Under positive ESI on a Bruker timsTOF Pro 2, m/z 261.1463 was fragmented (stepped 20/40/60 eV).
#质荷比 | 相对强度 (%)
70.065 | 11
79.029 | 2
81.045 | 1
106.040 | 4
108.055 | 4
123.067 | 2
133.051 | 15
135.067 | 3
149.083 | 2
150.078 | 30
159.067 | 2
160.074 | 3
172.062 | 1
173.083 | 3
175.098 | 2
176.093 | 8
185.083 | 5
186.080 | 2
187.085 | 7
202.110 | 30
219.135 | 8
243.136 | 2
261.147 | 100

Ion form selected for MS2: [M+H]+
Elemental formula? C12H16N6O
Q: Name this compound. N-[(1s,3s)-3-[(9-methyl-9H-purin-6-yl)amino]cyclobutyl]acetamide
Inferred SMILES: N(c1ncnc2c1ncn2C)C1CC(NC(C)=O)C1
